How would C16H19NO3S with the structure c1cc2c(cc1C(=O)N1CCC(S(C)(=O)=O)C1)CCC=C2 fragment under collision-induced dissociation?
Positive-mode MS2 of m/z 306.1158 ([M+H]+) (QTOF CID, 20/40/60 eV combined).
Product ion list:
157.0652/100;
128.0623/39;
129.0694/20;
127.0546/15;
306.1162/6
